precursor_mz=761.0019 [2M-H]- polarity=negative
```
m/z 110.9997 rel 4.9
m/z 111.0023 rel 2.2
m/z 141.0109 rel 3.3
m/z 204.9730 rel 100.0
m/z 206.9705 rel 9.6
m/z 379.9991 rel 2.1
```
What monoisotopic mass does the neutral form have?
381.0049
Top-ranked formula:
C14H11ClF3NO4S
Instrument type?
Bruker timsTOF Pro 2
Collision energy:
60 eV
Collision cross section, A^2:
231.3
